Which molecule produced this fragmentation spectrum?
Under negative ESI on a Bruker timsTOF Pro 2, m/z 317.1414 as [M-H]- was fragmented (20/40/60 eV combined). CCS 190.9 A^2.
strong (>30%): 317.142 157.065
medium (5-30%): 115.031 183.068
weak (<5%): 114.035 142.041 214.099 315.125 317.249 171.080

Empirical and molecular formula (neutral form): C19H18N4O. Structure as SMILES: Cc1nnc(-c2ccc(C(=O)NC3(c4ccccc4)CC3)cc2)[nH]1. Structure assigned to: 4-(5-methyl-4H-1,2,4-triazol-3-yl)-N-(1-phenylcyclopropyl)benzamide.
